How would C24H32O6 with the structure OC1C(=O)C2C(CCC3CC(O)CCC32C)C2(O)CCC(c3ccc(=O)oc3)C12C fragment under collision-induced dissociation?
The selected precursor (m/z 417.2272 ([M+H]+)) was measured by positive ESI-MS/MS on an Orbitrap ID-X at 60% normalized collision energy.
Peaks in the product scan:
strong (>30%): 67.0538 [C5H7+] 79.0538 [C6H7+] 81.0695 [C6H9+] 91.0538 [C7H7+] 93.0695 [C7H9+] 95.0851 [C7H11+] 105.0695 [C8H9+] 107.0851 [C8H11+] 119.0851 [C9H11+] 131.0851 [C10H11+] 133.1009 [C10H13+] 145.1008 [C11H13+] 147.0800 [C10H11O+] 147.1164 [C11H15+] 159.0801 [C11H11O+] 159.1165 [C12H15+] 173.0959 [C12H13O+] 175.0751 [C11H11O2+] 399.2170 [C24H31O5+] 417.2274 [C24H33O6+]
